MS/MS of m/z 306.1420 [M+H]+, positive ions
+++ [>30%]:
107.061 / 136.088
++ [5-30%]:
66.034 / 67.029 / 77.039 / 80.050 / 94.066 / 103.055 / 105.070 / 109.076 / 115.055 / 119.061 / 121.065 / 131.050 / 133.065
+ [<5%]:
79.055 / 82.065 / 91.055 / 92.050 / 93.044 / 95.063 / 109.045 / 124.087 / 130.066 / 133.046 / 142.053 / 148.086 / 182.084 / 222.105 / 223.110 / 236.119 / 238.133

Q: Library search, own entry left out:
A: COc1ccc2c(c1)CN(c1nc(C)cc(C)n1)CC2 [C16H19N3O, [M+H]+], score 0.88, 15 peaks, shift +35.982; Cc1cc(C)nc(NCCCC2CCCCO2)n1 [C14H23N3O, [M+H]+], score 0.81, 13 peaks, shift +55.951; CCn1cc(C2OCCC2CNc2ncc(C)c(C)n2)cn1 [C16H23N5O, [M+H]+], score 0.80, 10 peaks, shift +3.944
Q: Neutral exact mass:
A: 305.1340
Q: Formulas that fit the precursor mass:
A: C11H23N5OS2 (+1.1 ppm), C8H19ClF3N7 (+1.5 ppm), C16H17F2N3O (+2.5 ppm), C10H20ClN7O2 (-6.5 ppm), C11H20FN5O2S (+8.4 ppm); 25 CHNOPSFCl formulas within 10 ppm
Q: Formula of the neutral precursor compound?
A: C16H17F2N3O
Q: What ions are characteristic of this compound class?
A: 77.039 = phenyl
Q: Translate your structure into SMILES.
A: Cc1cc(C)nc(N2CCc3ccc(OC(F)F)cc3C2)n1
Q: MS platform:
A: Bruker timsTOF Pro 2
Q: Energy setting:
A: 60 eV
Q: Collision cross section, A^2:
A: 172.8
